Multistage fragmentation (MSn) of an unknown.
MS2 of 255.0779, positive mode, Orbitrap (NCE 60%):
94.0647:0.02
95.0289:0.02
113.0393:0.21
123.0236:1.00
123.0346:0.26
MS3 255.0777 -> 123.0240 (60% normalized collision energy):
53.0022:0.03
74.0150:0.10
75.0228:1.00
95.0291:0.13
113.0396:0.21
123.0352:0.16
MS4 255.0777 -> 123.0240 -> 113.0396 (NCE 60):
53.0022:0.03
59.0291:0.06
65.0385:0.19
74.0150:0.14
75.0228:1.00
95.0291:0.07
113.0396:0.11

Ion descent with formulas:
C11H12FN2O4+ -(C4H8N2O3)-> C7H4FO+
adduct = [M+H]+
formula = C11H11FN2O4
smiles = O=C(O)CNC(=O)CNC(=O)c1ccc(F)cc1
